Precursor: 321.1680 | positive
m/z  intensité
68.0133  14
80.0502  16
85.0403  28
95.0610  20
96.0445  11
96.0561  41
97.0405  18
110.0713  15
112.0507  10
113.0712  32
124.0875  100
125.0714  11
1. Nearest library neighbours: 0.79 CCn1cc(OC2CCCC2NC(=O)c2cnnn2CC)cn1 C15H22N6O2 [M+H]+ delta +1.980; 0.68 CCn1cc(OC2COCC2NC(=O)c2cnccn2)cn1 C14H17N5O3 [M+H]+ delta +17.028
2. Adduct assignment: [M+H]+
3. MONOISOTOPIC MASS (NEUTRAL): 320.1597
4. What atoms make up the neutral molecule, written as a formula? C14H20N6O3
5. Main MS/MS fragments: 124.0875 C6H10N3+; 113.0712 C5H9N2O+; 96.0561 C4H6N3+
6. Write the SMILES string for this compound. CCn1cc(OC2COCC2NC(=O)c2cnnn2CC)cn1
7. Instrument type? Bruker timsTOF Pro 2
8. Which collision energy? 60 eV
9. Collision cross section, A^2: 174.8
